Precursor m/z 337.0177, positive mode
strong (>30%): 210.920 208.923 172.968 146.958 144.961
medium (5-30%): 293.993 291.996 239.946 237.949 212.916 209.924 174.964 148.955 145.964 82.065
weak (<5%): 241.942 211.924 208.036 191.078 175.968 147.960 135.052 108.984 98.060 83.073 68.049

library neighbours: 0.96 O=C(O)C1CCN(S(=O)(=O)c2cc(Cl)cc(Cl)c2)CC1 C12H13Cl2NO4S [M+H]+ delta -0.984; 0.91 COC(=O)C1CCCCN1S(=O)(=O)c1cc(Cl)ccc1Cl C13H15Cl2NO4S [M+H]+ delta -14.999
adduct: [M+H]+
neutral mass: 336.0102
formula: C12H14Cl2N2O3S
smiles: NC(=O)C1CCN(S(=O)(=O)c2ccc(Cl)c(Cl)c2)CC1
instrument: Bruker timsTOF Pro 2
collision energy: 40 eV
ccs: 168.3
